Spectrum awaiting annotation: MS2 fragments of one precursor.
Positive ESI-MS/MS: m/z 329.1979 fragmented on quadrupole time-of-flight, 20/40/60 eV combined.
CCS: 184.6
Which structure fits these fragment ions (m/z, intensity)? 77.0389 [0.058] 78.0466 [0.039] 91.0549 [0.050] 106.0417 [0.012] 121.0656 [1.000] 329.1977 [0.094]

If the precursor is [M+H]+, then M = 329.1979 - 1.0073 = 328.1906 Da.
Formula: C18H24N4O2, +2.1 ppm, RDBE 9 (one of 29 candidates at 10 ppm).
Main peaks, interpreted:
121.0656 C8H9O+, loss of C10H16N4O; methoxybenzyl
91.0549 C7H7+, loss of C11H18N4O2; benzyl/tropylium
78.0466 C6H6+, loss of C12H19N4O2
77.0389 C6H5+, loss of C12H20N4O2; phenyl
The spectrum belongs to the C18H24N4O2 compound COc1ccc(Cn2ccc(NC(=O)N3CCCC3(C)C)n2)cc1.
